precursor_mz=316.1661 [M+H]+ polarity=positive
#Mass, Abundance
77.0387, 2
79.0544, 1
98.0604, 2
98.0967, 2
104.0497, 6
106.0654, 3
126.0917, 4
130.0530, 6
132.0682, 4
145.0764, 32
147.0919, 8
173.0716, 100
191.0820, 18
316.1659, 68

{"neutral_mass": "315.1583", "formula": "C17H21N3O3", "precursor_ion": "C17H22N3O3+", "diagnostic_ions": "77.0387 = phenyl", "smiles": "CCN1CC(COC(=O)c2ccc3c(c2)nc(C)n3C)CC1=O", "instrument": "Bruker timsTOF Pro 2", "collision_energy": "stepped 20/40/60 eV", "ccs": "175.8"}
